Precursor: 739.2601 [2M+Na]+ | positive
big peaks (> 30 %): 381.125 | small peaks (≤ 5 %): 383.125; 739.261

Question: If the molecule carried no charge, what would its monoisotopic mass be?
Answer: 358.1351
Question: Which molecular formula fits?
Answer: C19H22N2O3S
Question: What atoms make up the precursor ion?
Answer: C38H44N4NaO6S2+
Question: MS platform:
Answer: Bruker timsTOF Pro 2
Question: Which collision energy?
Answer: 20 eV
Question: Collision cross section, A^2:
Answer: 264.9
